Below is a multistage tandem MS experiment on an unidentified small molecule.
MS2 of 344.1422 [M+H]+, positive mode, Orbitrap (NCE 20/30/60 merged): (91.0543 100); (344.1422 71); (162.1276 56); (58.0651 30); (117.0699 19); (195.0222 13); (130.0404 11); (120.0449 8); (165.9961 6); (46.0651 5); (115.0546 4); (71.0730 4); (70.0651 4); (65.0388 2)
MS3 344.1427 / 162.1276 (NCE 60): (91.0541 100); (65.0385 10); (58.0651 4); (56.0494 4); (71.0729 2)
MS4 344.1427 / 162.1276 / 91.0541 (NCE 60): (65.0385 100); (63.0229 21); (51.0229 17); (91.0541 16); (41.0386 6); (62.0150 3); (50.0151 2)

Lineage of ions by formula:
C18H22N3O2S+, minus C7H6N2O2S gives C11H16N+, minus C4H9N gives C7H7+
Formula: C18H21N3O2S
Smiles: CN(C)CC(Cc1ccccc1)NS(=O)(=O)c1ccc(C#N)cc1
